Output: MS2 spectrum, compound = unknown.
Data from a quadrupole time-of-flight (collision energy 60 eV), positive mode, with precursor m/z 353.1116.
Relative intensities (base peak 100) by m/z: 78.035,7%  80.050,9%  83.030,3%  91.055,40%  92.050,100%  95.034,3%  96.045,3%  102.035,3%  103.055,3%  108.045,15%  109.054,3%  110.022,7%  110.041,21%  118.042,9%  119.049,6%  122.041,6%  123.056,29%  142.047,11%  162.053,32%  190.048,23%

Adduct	[M+H]+
Formula	C17H15F3N2O3
Smiles	O=C(NCc1cccnc1OCC(F)(F)F)C1Cc2ccccc2O1
